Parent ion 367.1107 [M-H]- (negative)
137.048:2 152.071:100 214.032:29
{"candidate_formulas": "C21H13FN6 (-1.6 ppm), C10H21ClF4N6S (+1.8 ppm), C16H24F3O2PS (-1.9 ppm), C11H24Cl2F2N4O3 (-3.7 ppm), C20H20N2O3S (-4.0 ppm); 58 CHNOPSFCl formulas within 5 ppm", "formula": "C20H20N2O3S", "fragments": "214.032 C12H8NOS-, 152.071 C8H10NO2-", "smiles": "c1cscc1-c1ccccc1CNC(=O)Nc1cc(OC)cc(OC)c1", "instrument": "Orbitrap ID-X", "collision_energy": "NCE 15"}
